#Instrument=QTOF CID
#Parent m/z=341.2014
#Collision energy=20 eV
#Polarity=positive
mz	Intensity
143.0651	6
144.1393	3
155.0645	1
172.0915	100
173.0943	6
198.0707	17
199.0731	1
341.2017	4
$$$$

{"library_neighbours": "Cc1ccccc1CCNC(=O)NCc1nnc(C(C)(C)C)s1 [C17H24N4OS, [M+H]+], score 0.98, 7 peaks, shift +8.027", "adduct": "[M+H]+", "neutral_mass": "340.1933", "formula": "C16H28N4O2S", "fragments": "198.0707 C8H12N3OS+, 172.0915 C7H14N3S+, 143.0651 C6H11N2S+", "smiles": "CC1CC(CNC(=O)NCc2nnc(C(C)(C)C)s2)CC(C)O1"}
